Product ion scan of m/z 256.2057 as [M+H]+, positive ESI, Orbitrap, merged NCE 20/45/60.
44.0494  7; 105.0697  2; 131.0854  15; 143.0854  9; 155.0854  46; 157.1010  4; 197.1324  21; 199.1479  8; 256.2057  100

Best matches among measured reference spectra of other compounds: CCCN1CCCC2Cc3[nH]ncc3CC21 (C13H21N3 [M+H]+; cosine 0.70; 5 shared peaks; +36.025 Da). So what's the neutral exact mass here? 255.1987. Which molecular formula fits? C18H25N. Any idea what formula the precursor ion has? C18H26N+. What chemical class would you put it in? Morphinans. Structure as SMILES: Cc1ccc2c(c1)C13CCCCC1C(C2)N(C)CC3. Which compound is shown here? N,3-Dimethylmorphinan.
